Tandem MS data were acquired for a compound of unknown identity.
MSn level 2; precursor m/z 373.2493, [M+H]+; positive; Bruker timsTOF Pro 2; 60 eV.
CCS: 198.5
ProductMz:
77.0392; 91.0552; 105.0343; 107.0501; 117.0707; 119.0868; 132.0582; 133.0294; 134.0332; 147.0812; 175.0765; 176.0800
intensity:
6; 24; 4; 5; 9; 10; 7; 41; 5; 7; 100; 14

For [M+H]+ the neutral molecule weighs 373.2493 - 1.0073 = 372.2420.
Candidates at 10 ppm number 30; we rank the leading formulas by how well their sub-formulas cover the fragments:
C15H32N8OS +0.1 ppm, 92%
C22H32N2O3 +2.0 ppm, 92%
C17H33ClN6O +4.3 ppm, 84%
C19H34ClFN4 -9.6 ppm, 68%
C27H32O -8.8 ppm, 31%
Equal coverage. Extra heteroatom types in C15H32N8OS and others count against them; C22H32N2O3 stands (+2.0 ppm, RDBE 8).
Formulas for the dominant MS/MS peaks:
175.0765 C11H11O2+, loss of C11H22N2O
133.0294 C8H5O2+, loss of C14H28N2O
119.0868 C9H11+, loss of C13H22N2O3
117.0707 C9H9+, loss of C13H24N2O3
91.0552 C7H7+, loss of C15H26N2O3; benzyl/tropylium
Bond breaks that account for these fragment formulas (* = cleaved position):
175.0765 *C(=O)c1ccc2c(c1)CC(C)(C)O2
Top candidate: 1-[4-(2,2-dimethyl-2,3-dihydro-1-benzofuran-5-carbonyl)-3,5-dimethylpiperazin-1-yl]-2,2-dimethylpropan-1-one, C22H32N2O3, SMILES CC1CN(C(=O)C(C)(C)C)CC(C)N1C(=O)c1ccc2c(c1)CC(C)(C)O2
